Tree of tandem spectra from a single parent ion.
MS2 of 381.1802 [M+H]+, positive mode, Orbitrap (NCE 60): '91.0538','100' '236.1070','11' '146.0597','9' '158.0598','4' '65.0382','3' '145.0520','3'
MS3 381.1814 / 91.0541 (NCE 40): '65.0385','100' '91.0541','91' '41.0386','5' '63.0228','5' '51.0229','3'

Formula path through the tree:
C22H25N2O4+, minus C15H18N2O4 gives C7H7+
{"formula": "C22H24N2O4", "smiles": "CC(C)C(NC(=O)Cn1ccc2ccc(OCc3ccccc3)cc21)C(=O)O"}
